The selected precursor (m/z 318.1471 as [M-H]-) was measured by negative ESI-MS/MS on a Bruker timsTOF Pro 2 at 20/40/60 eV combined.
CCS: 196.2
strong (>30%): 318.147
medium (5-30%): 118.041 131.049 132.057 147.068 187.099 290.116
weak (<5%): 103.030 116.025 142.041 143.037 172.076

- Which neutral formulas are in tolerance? C17H17N7 (-0.5 ppm), C16H27ClFNS (+2.2 ppm), C14H23F2N3OS (+4.3 ppm), C21H21NO2 (-8.9 ppm), C16H24ClF2NO (+9.2 ppm); 33 CHNOPSFCl formulas within 10 ppm
- Molecular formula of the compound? C17H17N7
- Which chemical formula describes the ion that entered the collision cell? C17H16N7-
- What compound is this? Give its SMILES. Cc1cn2nc(NC3CCN(c4ccc(C#N)cn4)C3)ccc2n1
